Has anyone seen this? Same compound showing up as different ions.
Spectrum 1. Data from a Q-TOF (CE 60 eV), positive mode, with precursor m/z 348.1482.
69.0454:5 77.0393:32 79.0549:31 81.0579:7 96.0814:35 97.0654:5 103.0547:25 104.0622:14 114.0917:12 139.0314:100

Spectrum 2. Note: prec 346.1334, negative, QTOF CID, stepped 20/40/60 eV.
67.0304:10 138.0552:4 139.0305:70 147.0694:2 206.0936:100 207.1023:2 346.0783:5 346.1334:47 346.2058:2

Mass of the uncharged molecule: 347.1409 from 348.1482 as [M+H]+; 347.1407 from 346.1334 as [M-H]-.
1. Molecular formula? C18H22ClN3O2
2. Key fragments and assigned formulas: from the [M+H]+ precursor, 139.0314 C8H8Cl+, 103.0547 C8H7+, 96.0814 C6H10N+, 79.0549 C6H7+, 77.0393 C6H5+
3. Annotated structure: Cc1ccc(CC(=O)NC2CC(Cn3cccn3)CC2O)c(Cl)c1
4. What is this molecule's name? rac-2-(2-chloro-4-methylphenyl)-N-[(1R,2R)-2-hydroxy-4-[(1H-pyrazol-1-yl)methyl]cyclopentyl]acetamide
